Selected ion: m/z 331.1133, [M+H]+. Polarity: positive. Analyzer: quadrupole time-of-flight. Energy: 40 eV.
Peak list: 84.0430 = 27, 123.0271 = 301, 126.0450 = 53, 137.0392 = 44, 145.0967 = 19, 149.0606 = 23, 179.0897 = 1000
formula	C14H22N2O3S2
groups	amide, sulfonamide, thiophene
smiles	CNS(=O)(=O)CC(=O)NCc1cc2c(s1)CCC(C)(C)C2
